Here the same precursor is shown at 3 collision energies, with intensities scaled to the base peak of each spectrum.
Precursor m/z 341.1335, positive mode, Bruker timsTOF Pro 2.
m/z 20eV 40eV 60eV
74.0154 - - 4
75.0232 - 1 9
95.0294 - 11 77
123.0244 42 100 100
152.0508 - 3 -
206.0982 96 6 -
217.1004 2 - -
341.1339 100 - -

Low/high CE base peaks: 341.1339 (C16H22FN2O3S+) / 123.0244 (C7H4FO+).
adduct: [M+H]+
fragments: 206.0982 C12H13FNO+, 123.0244 C7H4FO+, 95.0294 C6H4F+
formula: C16H21FN2O3S
name: 4-[1-(4-fluorobenzoyl)piperidin-4-yl]-1lambda6-thiomorpholine-1,1-dione
smiles: O=C(c1ccc(F)cc1)N1CCC(N2CCS(=O)(=O)CC2)CC1
